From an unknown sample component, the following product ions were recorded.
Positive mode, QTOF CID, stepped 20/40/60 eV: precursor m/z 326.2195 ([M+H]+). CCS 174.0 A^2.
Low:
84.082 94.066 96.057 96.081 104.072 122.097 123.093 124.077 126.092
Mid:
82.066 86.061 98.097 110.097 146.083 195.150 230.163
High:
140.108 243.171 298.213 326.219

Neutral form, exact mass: 325.2114
What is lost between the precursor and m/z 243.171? C3H5N3
Determine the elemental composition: C15H27N5O3
Elucidated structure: CN(C)C(=O)COCC1CN(Cc2cnnn2C)CC(C)(C)O1
